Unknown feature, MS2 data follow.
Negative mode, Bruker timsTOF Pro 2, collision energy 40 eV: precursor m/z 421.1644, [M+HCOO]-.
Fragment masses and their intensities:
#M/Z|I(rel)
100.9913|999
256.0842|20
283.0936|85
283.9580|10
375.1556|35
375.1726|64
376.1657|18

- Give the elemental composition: C19H25ClN4O2
- In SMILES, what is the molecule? CN(CC(=O)NC1CC(Cn2cc(Cl)cn2)CC1O)Cc1ccccc1
